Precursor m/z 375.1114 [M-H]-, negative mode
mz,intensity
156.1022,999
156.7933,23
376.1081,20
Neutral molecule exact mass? 376.1190. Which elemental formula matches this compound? C19H21ClN2O4. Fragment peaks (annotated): 156.1022 C8H14NO2-. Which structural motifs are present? carboxylic acid, amide, benzene ring, piperidine, aryl chloride. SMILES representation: O=C(O)CCC1CCCCN1C(=O)Cc1coc(-c2ccc(Cl)cc2)n1. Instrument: Bruker timsTOF Pro 2. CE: 20 eV. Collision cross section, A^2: 207.4.
